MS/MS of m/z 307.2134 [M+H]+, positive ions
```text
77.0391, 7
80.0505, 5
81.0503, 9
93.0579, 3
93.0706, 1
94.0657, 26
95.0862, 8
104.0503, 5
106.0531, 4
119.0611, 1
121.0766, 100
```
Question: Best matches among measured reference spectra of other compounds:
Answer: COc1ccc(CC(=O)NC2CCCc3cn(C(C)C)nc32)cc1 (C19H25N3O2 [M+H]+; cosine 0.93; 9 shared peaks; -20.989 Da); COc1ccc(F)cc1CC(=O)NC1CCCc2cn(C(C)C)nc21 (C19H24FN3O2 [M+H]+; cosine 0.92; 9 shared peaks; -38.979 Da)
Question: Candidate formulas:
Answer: C16H26N4O2 (+1.8 ppm), C16H34OS2 (+3.3 ppm), C14H31N2O3P (-3.6 ppm), C9H23FN10O (+6.8 ppm), C13H30N4O2S (-9.2 ppm); 11 CHNOPSFCl formulas within 10 ppm
Question: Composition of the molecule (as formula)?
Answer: C16H26N4O2
Question: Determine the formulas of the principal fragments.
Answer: 121.0766 C7H9N2+, 95.0862 C7H11+, 94.0657 C6H8N+
Question: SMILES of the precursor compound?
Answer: COCC1CCC(NC(=O)NC2CCCc3cn[nH]c32)CC1
Question: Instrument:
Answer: Bruker timsTOF Pro 2
Question: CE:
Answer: 60 eV
Question: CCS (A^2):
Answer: 180.7
